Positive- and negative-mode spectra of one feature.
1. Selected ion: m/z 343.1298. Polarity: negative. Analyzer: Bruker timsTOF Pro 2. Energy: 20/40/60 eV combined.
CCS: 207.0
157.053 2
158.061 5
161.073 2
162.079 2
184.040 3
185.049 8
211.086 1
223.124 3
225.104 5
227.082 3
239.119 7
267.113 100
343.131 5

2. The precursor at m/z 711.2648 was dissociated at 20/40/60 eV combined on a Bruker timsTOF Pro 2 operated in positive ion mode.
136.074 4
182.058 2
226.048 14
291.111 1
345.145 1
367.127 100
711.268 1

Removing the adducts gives 344.1371 from 343.1298 as [M-H]-, 344.1378 from 711.2648 as [2M+Na]+.
{"formula": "C18H20N2O5", "fragments": "from the [M-H]- precursor, 267.113 C16H15N2O2-; 239.119 C15H15N2O-; 225.104 C14H13N2O-; 185.049 C11H7NO2-; 158.061 C10H8NO-", "smiles": "COCC1(C(=O)O)CCCN1C(=O)c1nc(C)oc1-c1ccccc1"}
